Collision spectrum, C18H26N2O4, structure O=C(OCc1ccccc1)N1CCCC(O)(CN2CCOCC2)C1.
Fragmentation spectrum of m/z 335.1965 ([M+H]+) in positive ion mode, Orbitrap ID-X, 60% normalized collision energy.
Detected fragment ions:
ABUNDANT (over 30%) at m/z 91.054 [C7H7+].
LESS ABUNDANT (5 to 30%) at m/z 168.081 [C12H10N+], 100.075 [C5H10NO+], 167.073 [C12H9N+].
LOW ABUNDANCE (up to 5%) at m/z 65.038 [C5H5+].
